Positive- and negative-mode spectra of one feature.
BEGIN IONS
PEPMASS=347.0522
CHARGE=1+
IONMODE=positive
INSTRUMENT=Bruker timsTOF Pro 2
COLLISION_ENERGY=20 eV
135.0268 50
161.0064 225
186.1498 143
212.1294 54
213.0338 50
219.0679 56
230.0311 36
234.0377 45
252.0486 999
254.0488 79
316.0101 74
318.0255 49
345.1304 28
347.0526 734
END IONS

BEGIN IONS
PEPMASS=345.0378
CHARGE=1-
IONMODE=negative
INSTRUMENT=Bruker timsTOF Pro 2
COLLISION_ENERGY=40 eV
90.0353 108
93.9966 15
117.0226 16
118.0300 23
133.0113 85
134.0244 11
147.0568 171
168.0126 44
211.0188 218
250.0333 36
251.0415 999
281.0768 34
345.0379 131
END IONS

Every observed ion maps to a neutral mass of 346.0449 from 347.0522 as [M+H]+, 346.0451 from 345.0378 as [M-H]-.
1. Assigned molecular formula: C16H14N2O3S2
2. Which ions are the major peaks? from the [M-H]- precursor, 251.0415 C15H9NOS-, 250.0333 C15H8NOS-, 168.0126 C7H6NO2S-, 133.0113 C8H5S-, 90.0353 C6H4N-
3. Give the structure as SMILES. CNS(=O)(=O)c1cccc(NC(=O)c2ccc3sccc3c2)c1
